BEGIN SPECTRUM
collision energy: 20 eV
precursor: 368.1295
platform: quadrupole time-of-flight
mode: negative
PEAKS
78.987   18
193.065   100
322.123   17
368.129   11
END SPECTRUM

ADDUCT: [M+HCOO]-
CANDIDATE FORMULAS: C15H21N3O3S (+2.9 ppm), C12H20ClF2N5O (-3.6 ppm), C10H22ClN7OS (+5.5 ppm), C10H21F4N3O2S (+6.9 ppm), C17H22ClNO3 (+7.7 ppm); 42 CHNOPSFCl formulas within 10 ppm
FORMULA: C15H21N3O3S
GROUPS: sulfone; nitrile; urea; benzene ring
SMILES: CC(CCS(C)(=O)=O)NC(=O)NCCc1cccc(C#N)c1
